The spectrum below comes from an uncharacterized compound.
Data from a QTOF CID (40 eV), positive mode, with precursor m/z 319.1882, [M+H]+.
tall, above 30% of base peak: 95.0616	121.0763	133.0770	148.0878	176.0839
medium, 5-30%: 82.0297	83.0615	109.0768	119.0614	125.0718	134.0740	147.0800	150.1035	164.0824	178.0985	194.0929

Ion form [M+H]+; neutral M computed as 319.1882 - 1.0073 = 318.1809.
Only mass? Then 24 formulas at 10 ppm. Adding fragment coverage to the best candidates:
C15H22N6O2 +1.6 ppm, 100%
C13H21F3N6 +9.3 ppm, 73%
C10H20F2N10 -9.8 ppm, 69%
Second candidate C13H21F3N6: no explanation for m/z 176.0839. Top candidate C15H22N6O2: C9H10N3O+.
Best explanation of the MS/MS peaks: C15H22N6O2 (+1.6 ppm, RDBE 8).
Going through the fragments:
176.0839 C9H10N3O+, loss of C6H13N3O
148.0878 C8H10N3+, loss of C7H13N3O2
134.0740 C7H8N3+, loss of C8H15N3O2
133.0770 C8H9N2+, loss of C7H14N4O2
121.0763 C7H9N2+, loss of C8H14N4O2
119.0614 C7H7N2+, loss of C8H16N4O2
95.0616 C5H7N2+, loss of C10H16N4O2
Observed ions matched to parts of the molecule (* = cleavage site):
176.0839 *C1CC(=O)N(C)C1c1ccnn1C
95.0616 *C(*)c1ccnn1C
This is (4R,5R)-1-methyl-5-(1-methyl-1H-pyrazol-5-yl)-4-{[(5-propyl-1,2,4-oxadiazol-3-yl)methyl]amino}pyrrolidin-2-one (C15H22N6O2): CCCc1nc(CNC2CC(=O)N(C)C2c2ccnn2C)no1
